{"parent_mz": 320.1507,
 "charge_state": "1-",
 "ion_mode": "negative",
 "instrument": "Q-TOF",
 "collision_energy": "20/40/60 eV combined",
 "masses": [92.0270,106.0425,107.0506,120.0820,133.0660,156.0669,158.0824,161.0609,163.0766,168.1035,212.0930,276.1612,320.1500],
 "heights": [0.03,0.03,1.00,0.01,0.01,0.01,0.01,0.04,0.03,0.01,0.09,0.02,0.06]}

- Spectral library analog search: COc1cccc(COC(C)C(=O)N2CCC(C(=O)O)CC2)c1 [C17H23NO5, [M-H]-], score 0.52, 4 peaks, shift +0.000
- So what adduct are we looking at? [M-H]-
- Mass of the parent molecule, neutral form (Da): 321.1576
- From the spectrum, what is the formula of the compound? C17H23NO5
- Enter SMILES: Cc1cccc(OC(C)C(=O)N(CC(=O)O)C2CCOCC2)c1
